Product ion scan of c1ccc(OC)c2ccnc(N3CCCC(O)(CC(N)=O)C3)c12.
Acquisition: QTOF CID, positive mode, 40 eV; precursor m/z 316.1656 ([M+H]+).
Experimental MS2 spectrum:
81.070 5
124.076 17
156.069 11
160.064 12
172.064 10
174.080 9
175.087 60
187.087 100
221.108 7
222.114 6
224.098 5
225.102 6
238.110 16
239.117 13
253.097 13
253.134 97
255.146 7
257.129 45
281.128 12
298.155 23
